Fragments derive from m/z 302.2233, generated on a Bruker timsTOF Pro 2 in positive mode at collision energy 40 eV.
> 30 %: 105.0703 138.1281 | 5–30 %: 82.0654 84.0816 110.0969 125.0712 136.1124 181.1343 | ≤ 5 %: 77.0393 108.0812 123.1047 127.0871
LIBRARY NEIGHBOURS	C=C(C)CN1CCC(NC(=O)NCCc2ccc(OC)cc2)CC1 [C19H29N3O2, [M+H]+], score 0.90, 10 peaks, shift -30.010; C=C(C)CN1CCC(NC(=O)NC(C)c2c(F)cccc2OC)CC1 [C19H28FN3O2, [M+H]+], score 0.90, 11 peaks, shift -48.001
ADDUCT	[M+H]+
FORMULA	C18H27N3O
FRAGMENTS	181.1343 C10H17N2O+; 138.1281 C9H16N+; 136.1124 C9H14N+; 125.0712 C6H9N2O+; 110.0969 C7H12N+; 105.0703 C8H9+; 84.0816 C5H10N+; 82.0654 C5H8N+
SMILES	C=C(C)CN1CCC(NC(=O)NC(C)c2ccccc2)CC1
